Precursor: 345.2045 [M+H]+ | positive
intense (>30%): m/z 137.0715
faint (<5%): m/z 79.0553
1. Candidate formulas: C17H24N6O2 (+3.3 ppm), C21H28O4 (-4.5 ppm), C14H28N6O2S (-6.5 ppm), C16H31F3O2S (-7.2 ppm), C17H26F6 (+9.7 ppm); 37 CHNOPSFCl formulas within 10 ppm
2. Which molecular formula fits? C17H24N6O2
3. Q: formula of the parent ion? C17H25N6O2+
4. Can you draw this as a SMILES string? n1c(C)c(C(=O)NCC2CCC(c3nc(C4CC4)n[nH]3)O2)c(C)n1C
5. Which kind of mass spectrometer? Bruker timsTOF Pro 2
6. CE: 60 eV
7. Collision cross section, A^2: 184.1
